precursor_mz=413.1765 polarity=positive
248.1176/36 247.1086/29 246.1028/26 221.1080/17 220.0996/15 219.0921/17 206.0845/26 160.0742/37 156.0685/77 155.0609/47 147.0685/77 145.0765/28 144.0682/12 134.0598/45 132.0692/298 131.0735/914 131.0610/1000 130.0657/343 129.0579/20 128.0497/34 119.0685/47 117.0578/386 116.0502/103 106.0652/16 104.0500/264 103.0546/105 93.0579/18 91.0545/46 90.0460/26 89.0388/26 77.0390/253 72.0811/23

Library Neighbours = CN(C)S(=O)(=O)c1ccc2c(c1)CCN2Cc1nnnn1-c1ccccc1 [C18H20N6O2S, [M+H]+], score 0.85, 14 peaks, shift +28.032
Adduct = [M+H]+
Candidate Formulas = C15H27F3N6S2 (+0.4 ppm), C20H24N6O2S (+2.6 ppm), C16H29FN2O7S (+3.1 ppm), C18H26FN4O4P (+4.0 ppm); 142 CHNOPSFCl formulas within 10 ppm
Formula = C20H24N6O2S
Fragments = 131.0735 C9H9N+; 130.0657 C9H8N+; 117.0578 C8H7N+
Name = N,N-diethyl-1-[(1-phenyl-1H-1,2,3,4-tetrazol-5-yl)methyl]-2,3-dihydro-1H-indole-5-sulfonamide
Smiles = C(C)N(CC)S(=O)(=O)c1ccc2c(c1)CCN2Cc1nnnn1-c1ccccc1
Instrument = Bruker timsTOF Pro 2
Collision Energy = 60 eV
Ccs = 197.9
